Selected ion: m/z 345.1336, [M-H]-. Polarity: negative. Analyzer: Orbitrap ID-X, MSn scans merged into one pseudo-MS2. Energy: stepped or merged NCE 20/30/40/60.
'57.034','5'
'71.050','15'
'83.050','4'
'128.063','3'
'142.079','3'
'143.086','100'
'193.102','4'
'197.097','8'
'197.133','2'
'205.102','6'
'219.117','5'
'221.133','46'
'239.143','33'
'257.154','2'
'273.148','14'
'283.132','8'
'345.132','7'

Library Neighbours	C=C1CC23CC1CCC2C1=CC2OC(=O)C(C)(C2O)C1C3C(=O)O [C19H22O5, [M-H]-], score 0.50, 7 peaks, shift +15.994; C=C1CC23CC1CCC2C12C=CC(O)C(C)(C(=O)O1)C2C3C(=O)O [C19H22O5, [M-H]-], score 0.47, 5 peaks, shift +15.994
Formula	C19H22O6
Fragments	239.143 C17H19O-; 221.133 C17H17-; 143.086 C11H11-
Class	Prenol lipids / Terpene lactones
Name	Gibberellic Acid 3-Isolactone
Smiles	C=C1CC23CC1(O)CCC2C1=CC2OC(=O)C(C)(C2O)C1C3C(=O)O
